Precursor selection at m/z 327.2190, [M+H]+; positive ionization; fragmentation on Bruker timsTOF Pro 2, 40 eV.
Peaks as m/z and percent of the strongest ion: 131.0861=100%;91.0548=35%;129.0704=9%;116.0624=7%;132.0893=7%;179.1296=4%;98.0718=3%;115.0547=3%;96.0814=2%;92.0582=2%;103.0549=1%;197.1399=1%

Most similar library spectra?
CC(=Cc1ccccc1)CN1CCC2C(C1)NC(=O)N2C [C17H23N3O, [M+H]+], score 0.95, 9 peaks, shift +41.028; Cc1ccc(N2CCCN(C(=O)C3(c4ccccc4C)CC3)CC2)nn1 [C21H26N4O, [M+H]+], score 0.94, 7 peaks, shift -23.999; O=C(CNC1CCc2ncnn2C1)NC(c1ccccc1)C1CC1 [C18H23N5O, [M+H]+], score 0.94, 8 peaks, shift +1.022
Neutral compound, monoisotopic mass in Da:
326.2107
Candidate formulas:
C9H27FN10S (-2.3 ppm), C19H26N4O (+3.3 ppm), C14H32FN2O3P (-5.3 ppm); 19 CHNOPSFCl formulas within 10 ppm
Formula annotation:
C19H26N4O
Any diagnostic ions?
91.0548 = benzyl/tropylium
What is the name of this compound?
1-(2-methyl-3-phenylprop-2-en-1-yl)-3-[(4-methyl-4H-1,2,4-triazol-3-yl)methyl]piperidin-3-ol
Resolved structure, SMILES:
CC(=Cc1ccccc1)CN1CCCC(O)(Cc2nncn2C)C1
